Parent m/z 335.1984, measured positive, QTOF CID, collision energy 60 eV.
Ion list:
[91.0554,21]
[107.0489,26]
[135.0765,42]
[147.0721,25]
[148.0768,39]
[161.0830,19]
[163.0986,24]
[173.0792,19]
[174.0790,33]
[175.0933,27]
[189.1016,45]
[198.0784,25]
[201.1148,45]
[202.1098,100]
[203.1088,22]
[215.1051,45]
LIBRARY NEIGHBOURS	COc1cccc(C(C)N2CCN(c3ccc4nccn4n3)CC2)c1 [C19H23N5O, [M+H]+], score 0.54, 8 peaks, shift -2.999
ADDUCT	[M+H]+
FORMULA	C19H22N6
FRAGMENTS	215.1051 C10H11N6+; 202.1098 C10H12N5+; 189.1016 C9H11N5+
RDBE	12
GROUPS	benzene ring, pyrrolidine, pyrazole, pyrimidine
NAME	1-[6-(2-benzylpyrrolidin-1-yl)pyrimidin-4-yl]-3-methyl-1H-pyrazol-5-amine
SMILES	Cc1cc(N)n(-c2cc(N3CCCC3Cc3ccccc3)ncn2)n1
